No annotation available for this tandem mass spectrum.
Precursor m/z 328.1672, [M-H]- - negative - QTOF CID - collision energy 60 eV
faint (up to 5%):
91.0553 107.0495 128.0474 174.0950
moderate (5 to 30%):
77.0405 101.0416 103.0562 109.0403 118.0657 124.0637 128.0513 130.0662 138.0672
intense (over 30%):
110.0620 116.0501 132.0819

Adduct [M-H]- -> M = 328.1672 + 1.0073 = 329.1745 Da
Of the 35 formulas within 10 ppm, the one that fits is C18H23N3O3 (+1.6 ppm, RDBE 9).
Main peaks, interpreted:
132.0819 C9H10N-, loss of C9H12N2O3
124.0637 C6H8N2O-, loss of C12H14NO2
116.0501 C8H6N-, loss of C10H16N2O3
110.0620 C6H8NO-, loss of C12H14N2O2
77.0405 C6H5-, loss of C12H17N3O3
Q: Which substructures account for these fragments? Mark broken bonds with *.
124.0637 *Nc1cc(C(C)C)on1
110.0620 *c1cc(C(C)C)on1
77.0405 *c1ccccc1
Conclusion: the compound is CC1CN(C(=O)Nc2cc(C(C)C)on2)CC(c2ccccc2)O1, formula C18H23N3O3.
